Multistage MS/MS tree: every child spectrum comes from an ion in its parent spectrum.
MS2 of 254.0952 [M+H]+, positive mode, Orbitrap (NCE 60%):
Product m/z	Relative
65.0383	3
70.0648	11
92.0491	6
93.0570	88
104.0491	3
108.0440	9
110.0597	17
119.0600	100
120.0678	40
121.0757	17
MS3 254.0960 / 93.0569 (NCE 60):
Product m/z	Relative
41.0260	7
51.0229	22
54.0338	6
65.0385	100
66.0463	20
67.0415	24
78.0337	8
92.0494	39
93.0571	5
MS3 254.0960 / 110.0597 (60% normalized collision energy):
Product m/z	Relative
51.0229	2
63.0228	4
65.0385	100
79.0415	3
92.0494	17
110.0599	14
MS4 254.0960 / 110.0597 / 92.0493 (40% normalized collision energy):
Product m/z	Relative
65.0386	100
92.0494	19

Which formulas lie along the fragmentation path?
C11H16N3O2S+, minus C5H9N2O2S gives C6H7N+
{"formula": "C11H15N3O2S", "smiles": "O=S(=O)(N1CCCC1)N1CCc2cccnc21", "name": "1-{1H,2H,3H-pyrrolo[2,3-b]pyridine-1-sulfonyl}pyrrolidine"}
